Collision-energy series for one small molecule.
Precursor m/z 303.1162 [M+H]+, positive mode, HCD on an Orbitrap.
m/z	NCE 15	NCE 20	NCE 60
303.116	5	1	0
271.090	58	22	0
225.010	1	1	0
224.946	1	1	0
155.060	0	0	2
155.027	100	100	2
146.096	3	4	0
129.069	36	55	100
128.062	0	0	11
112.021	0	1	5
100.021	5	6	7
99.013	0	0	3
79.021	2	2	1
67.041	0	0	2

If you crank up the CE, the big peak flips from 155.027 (C6H7N2OS+) to 129.069 (C10H9+).
Fragments: 271.090 C15H15N2OS+, 155.027 C6H7N2OS+, 129.069 C10H9+, 128.062 C10H8+
Formula: C16H18N2O2S
Smiles: COC1(CNC(=O)Nc2cccs2)Cc2ccccc2C1
